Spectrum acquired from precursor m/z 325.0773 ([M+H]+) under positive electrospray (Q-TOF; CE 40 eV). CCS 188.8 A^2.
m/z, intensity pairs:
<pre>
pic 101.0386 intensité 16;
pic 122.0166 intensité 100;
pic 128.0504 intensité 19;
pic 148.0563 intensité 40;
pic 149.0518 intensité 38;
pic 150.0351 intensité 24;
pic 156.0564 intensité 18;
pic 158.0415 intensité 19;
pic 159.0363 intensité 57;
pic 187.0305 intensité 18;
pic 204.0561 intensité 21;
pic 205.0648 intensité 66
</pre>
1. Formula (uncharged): C13H13FN4O3S
2. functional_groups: amide, sulfonamide, benzene ring, pyrazole, aryl fluoride
3. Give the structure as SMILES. O=C(Nc1cn[nH]c1)c1ccc(F)c(S(=O)(=O)NC2CC2)c1
